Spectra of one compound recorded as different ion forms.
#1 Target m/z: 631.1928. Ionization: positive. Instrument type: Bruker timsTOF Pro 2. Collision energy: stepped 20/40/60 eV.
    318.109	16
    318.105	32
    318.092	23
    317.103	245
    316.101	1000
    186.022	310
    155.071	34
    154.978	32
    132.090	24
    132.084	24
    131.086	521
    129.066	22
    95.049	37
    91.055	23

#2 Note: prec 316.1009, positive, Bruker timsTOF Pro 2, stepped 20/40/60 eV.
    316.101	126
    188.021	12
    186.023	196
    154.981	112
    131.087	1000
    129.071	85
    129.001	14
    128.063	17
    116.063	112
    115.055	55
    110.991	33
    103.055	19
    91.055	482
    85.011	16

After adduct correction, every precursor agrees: 315.0928 from 631.1928 as [2M+H]+, 315.0936 from 316.1009 as [M+H]+.
Question: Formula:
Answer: C17H17NO3S
Question: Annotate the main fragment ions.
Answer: from the [2M+H]+ precursor, 316.101 C17H18NO3S+, 186.022 C7H8NO3S+, 131.086 C10H11+, 95.049 C6H7O+
Question: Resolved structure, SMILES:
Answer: CN(C(=O)c1ccc(C(=O)O)s1)C1CCc2ccccc2C1
